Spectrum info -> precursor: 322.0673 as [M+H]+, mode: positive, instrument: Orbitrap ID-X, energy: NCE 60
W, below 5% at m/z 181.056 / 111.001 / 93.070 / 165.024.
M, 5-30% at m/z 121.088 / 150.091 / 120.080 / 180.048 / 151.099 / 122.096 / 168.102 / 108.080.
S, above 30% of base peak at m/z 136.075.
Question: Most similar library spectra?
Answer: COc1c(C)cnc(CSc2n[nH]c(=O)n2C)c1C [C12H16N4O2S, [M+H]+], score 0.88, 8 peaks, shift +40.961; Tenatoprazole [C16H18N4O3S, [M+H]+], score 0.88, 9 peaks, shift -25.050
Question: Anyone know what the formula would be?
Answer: C14H15N3O2S2
Question: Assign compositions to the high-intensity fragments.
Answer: 150.091 C9H12NO+; 136.075 C8H10NO+; 121.088 C8H11N+
Question: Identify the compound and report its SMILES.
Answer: Cc1cnc(C[S+]([O-])c2nc3sccc3[nH]2)c(C)c1OC
